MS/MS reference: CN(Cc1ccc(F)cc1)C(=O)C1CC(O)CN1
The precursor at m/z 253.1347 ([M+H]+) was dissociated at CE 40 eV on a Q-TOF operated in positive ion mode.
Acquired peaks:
109.0456 (100, C7H6F+), 86.0612 (61, C4H8NO+), 83.0302 (5), 68.0509 (9, C4H6N+)
